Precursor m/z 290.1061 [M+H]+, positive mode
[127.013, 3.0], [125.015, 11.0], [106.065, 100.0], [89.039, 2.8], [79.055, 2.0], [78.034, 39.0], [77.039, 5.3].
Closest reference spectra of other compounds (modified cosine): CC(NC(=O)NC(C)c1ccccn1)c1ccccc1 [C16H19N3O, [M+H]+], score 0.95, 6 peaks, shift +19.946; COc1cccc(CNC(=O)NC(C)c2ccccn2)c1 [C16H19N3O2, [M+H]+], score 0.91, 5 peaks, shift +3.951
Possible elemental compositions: C11H17FN3O3P (-1.2 ppm), C15H16ClN3O (+2.2 ppm), C10H21F2NO2S2 (+2.2 ppm), C8H13ClFN9 (+7.5 ppm), C18H12FN3 (-9.3 ppm); 36 CHNOPSFCl formulas within 10 ppm
Elemental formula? C15H16ClN3O
Can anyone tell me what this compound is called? 3-[(4-chlorophenyl)methyl]-1-[1-(pyridin-2-yl)ethyl]urea
Structure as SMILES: c1cc(CNC(=O)NC(C)c2ccccn2)ccc1Cl
Instrument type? Bruker timsTOF Pro 2
Which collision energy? 60 eV
Collision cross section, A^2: 167.3
